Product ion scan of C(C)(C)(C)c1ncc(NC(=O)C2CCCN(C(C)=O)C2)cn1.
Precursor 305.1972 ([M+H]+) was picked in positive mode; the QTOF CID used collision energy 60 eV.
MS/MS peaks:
Product m/z;Abundance;Annotation
178.0981;11;C9H12N3O+
163.0754;14;
152.1189;21;C8H14N3+
148.0512;8;C7H6N3O+
137.0958;18;
136.0887;10;C7H10N3+
112.0767;61;C6H10NO+
84.0819;100;C5H10N+
